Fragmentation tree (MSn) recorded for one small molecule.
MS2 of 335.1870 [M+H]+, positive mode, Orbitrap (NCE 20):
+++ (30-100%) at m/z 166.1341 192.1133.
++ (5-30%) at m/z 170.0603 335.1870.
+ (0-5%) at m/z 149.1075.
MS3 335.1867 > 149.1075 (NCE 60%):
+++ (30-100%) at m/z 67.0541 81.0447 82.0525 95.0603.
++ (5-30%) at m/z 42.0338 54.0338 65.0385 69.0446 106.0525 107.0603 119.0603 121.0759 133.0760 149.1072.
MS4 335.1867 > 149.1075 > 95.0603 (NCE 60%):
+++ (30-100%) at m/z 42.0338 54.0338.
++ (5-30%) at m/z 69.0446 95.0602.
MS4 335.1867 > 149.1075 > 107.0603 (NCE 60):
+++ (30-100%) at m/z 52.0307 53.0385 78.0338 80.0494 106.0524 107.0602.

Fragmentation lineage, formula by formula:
C20H23N4O+ -(C11H10N2O)-> C9H13N2+ -(C4H6)-> C5H7N2+
C20H23N4O+ -(C11H10N2O)-> C9H13N2+ -(C3H6)-> C6H7N2+
1. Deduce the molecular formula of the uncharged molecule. C20H22N4O
2. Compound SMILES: O=C(c1ccc(-c2ccccc2)[nH]1)N1CCC(Cc2ncc[nH]2)CC1
